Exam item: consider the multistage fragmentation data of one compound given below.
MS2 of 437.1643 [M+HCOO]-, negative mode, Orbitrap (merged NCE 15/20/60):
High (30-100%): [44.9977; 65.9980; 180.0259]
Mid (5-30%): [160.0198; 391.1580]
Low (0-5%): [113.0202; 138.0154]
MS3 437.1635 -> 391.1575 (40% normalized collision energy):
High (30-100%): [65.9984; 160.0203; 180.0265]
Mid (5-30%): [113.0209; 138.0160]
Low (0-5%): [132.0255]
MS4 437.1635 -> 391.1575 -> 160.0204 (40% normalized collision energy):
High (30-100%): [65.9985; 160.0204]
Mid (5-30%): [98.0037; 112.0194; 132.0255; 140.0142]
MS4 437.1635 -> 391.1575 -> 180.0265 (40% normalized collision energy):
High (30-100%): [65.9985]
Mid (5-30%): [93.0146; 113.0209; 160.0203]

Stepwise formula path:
C20H23F2N4O5- -(CH2O2)-> C19H21F2N4O3- -(C10H18FN3O2)-> C9H3FNO-
C20H23F2N4O5- -(CH2O2)-> C19H21F2N4O3- -(C10H17N3O2)-> C9H4F2NO-
Question: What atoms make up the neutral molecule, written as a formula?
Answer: C19H22F2N4O3
Question: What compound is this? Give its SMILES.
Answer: CC(C)C(=O)N1CCN(C(=O)NCc2cc(-c3ccc(F)cc3F)on2)CC1
